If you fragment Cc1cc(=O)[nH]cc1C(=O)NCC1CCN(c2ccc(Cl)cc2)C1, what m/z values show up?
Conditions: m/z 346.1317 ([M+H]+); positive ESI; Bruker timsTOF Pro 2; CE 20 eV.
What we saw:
strong, 30-100%:
136.0397 / 211.1001 / 346.1322
weak, 0-5%:
194.0706 / 328.1212
Collision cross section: 184.3
